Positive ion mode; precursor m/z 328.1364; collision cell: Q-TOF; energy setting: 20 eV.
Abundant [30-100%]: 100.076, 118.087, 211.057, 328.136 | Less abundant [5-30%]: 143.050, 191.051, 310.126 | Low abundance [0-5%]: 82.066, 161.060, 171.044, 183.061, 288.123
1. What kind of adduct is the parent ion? [M+H]+
2. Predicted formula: C16H19F2NO4
3. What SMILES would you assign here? O=C(C1CC1c1ccc(OC(F)F)cc1)N1CC(O)CC1CO
